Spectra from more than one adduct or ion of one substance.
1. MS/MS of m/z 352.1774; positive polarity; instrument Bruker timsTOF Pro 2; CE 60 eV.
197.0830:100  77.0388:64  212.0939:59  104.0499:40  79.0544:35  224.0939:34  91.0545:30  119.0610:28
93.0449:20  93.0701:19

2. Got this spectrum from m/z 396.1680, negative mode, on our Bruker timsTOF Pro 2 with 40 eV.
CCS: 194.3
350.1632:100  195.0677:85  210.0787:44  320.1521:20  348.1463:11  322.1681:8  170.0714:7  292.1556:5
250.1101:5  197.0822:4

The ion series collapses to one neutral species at 351.1701 from 352.1774 as [M+H]+; 351.1698 from 396.1680 as [M+HCOO]-.
1. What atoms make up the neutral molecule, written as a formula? C19H21N5O2
2. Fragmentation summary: from the [M+H]+ precursor, 212.0939 C11H10N5+; 197.0830 C11H9N4+; 104.0499 C7H6N+; 79.0544 C6H7+; 77.0388 C6H5+
3. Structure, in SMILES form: OC1C2CC(CNc3ccc4nnc(-c5ccccc5)n4n3)C(C2)C1O
